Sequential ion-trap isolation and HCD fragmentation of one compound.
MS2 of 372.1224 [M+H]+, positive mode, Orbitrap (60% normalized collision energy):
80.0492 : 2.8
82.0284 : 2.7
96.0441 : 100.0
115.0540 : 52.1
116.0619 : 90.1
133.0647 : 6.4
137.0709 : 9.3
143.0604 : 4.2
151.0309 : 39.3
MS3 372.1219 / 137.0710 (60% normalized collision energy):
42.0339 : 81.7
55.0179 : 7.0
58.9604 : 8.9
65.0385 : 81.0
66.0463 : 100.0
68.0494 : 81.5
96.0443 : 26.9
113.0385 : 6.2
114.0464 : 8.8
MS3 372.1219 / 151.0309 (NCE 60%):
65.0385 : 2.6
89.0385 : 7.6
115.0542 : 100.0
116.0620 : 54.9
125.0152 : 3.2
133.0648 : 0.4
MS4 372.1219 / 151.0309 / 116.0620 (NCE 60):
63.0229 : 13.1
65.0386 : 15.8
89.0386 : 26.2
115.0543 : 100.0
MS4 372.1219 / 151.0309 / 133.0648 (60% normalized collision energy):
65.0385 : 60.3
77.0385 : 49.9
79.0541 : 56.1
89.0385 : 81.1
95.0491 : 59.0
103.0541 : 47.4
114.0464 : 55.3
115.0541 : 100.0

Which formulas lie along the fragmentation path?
C18H19ClN5O2+, minus C9H11N5O2 gives C9H8Cl+, minus Cl gives C9H8+
What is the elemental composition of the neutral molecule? C18H18ClN5O2. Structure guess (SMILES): Cc1cc(Cn2nnc(C(=O)N3CCC3c3ccc(Cl)cc3)c2C)on1.
